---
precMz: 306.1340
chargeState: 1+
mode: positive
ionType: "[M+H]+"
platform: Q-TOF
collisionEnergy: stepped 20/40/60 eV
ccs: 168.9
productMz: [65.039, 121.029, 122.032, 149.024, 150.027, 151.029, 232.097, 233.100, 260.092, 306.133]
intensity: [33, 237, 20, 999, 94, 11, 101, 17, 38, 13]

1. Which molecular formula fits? C16H19NO5
2. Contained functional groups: ester, amide, benzene ring
3. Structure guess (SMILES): CCOC(=O)C1(NC(=O)c2ccc3c(c2)OCO3)CCCC1
4. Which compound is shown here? ethyl 1-(1,3-dioxaindane-5-amido)cyclopentane-1-carboxylate
